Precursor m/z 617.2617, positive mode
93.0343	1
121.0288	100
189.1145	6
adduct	[2M+H]+
formula	C17H16N4O2
precursor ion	C34H33N8O4+
rdbe	12
smiles	N#Cc1ccc(N2CCN(C(=O)c3ccc(O)cc3)CC2)cn1
instrument	Bruker timsTOF Pro 2
collision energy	60 eV
ccs	230.4
